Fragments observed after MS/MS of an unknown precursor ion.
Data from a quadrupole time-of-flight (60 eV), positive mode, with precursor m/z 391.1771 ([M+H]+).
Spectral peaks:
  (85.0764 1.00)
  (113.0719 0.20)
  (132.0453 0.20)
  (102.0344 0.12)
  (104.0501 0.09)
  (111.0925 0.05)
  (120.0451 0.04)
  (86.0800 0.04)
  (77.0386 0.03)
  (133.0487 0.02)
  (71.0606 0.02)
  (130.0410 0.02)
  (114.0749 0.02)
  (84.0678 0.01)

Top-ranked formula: C22H22N4O3
Structure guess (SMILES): N#Cc1cccc(OCCCN2CCNC(=O)C2Cc2nc3ccccc3o2)c1
